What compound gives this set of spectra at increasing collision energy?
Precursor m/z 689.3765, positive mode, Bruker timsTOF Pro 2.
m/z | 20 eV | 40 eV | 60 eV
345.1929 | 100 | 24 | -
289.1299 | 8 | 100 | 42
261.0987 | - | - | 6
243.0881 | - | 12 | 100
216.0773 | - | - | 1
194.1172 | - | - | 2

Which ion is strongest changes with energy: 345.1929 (C18H25N4O3+) at the low end, 243.0881 (C12H11N4O2+) at the high end.
ADDUCT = [2M+H]+
FORMULA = C18H24N4O3
SMILES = c1(C(=O)OCC)cccc(N(CC)C(=O)c2ncn(C(C)(C)C)n2)c1
NAME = ethyl 3-(N-ethyl-1-tert-butyl-1H-1,2,4-triazole-3-amido)benzoate
